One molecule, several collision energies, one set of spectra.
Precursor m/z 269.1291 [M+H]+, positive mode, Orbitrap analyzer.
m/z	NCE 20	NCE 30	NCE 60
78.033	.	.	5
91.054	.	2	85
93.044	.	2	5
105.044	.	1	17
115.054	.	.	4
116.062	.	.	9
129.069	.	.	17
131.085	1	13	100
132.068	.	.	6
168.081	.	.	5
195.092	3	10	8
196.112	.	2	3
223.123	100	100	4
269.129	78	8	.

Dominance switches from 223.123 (C15H15N2+) to 131.085 (C10H11+) across the collision energy range.
Question: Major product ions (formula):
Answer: 223.123 C15H15N2+, 195.092 C13H11N2+, 131.085 C10H11+, 129.069 C10H9+, 105.044 C6H5N2+, 91.054 C7H7+
Question: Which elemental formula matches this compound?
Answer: C16H16N2O2
Question: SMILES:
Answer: O=C(O)c1cccc(N2CCC(c3ccccc3)C2)n1
